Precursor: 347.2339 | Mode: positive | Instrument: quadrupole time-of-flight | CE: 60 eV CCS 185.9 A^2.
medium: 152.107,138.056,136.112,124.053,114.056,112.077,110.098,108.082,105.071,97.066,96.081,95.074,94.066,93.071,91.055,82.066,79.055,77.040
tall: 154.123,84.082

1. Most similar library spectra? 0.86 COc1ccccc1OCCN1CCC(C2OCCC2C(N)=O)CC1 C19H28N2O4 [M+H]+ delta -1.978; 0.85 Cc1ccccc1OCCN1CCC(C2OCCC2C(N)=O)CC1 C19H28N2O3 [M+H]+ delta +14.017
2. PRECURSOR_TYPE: [M+H]+
3. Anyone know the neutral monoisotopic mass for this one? 346.2256
4. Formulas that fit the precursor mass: C20H30N2O3 (+2.8 ppm), C15H31ClN6O (+5.3 ppm), C13H27FN8O2 (+7.3 ppm); 20 CHNOPSFCl formulas within 10 ppm
5. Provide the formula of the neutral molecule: C20H30N2O3
6. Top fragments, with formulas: 154.123 C9H16NO+; 112.077 C6H10NO+; 108.082 C7H10N+; 105.071 C8H9+; 91.055 C7H7+; 84.082 C5H10N+; 82.066 C5H8N+; 77.040 C6H5+
7. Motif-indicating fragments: 84.082 = tetrahydropyridinium (piperidine type), 77.040 = phenyl
8. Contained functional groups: amide, tertiary amine, benzene ring, piperidine
9. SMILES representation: C1(C2CCN(CCOc3c(C)cccc3C)CC2)OCCC1C(N)=O
